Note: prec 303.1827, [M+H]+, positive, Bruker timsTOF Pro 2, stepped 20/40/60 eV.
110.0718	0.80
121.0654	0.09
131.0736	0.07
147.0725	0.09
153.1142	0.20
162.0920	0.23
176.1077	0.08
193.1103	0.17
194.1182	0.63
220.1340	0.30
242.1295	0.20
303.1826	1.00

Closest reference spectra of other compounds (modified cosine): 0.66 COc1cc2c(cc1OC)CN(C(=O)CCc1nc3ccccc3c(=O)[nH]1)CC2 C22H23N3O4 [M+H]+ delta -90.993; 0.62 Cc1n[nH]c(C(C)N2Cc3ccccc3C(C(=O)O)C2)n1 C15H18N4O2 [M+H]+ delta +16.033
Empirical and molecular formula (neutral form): C16H22N4O2
Double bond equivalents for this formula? 8
Inferred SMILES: COc1cccc(C2CN(C(C)c3nc(C)n[nH]3)CCO2)c1
Molecule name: 2-(3-methoxyphenyl)-4-[1-(3-methyl-1H-1,2,4-triazol-5-yl)ethyl]morpholine
